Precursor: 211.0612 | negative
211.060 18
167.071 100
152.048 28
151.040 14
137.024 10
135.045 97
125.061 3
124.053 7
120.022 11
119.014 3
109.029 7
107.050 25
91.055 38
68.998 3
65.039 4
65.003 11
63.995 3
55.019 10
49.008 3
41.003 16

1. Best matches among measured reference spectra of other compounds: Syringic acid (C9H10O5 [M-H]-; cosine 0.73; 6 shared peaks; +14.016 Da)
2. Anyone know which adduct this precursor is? [M-H]-
3. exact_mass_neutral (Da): 212.0685
4. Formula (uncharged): C10H12O5
5. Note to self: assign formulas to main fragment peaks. 167.071 C9H11O3-, 152.048 C8H8O3-, 135.045 C8H7O2-, 107.050 C7H7O-, 91.055 C7H7-
6. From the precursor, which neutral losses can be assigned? CO2 (carbon dioxide) to 167.071
7. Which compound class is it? Pyranones and derivatives
8. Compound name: 3-(4-methoxy-6-oxopyran-2-yl)butanoic acid
9. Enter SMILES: COc1cc(C(C)CC(=O)O)oc(=O)c1
10. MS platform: Orbitrap ID-X, MSn scans merged into one pseudo-MS2
11. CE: NCE 20/30/40/60 merged
